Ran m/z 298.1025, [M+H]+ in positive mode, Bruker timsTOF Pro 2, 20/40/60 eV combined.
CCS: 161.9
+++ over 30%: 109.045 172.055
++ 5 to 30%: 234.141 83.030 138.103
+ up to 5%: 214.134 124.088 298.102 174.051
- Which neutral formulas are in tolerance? C13H16FN3O2S (+1.7 ppm), C15H17ClFNO2 (+6.9 ppm), C8H19N5O3S2 (+7.7 ppm); 35 CHNOPSFCl formulas within 10 ppm
- So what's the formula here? C13H16FN3O2S
- What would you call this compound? N-(5-ethyl-4-methyl-1H-pyrazol-3-yl)-1-(4-fluorophenyl)methanesulfonamide
- Structure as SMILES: CCc1[nH]nc(NS(=O)(=O)Cc2ccc(F)cc2)c1C
